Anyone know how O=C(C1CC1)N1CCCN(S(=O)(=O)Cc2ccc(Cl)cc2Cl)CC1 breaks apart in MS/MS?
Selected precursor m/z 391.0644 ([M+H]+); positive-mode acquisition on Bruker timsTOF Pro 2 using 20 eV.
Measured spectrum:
# abundant
158.9770, 327.1031, 391.0649
# less abundant
126.0919, 167.1184, 284.0610, 323.0390
# low abundance
215.0857
CCS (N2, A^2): 179.4
